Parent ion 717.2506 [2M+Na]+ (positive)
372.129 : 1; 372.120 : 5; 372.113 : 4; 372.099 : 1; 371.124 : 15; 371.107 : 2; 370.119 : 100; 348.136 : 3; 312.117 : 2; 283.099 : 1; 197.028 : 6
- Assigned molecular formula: C17H21N3O3S
- Which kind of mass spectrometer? Bruker timsTOF Pro 2
- Which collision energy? 60 eV
- CCS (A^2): 249.9
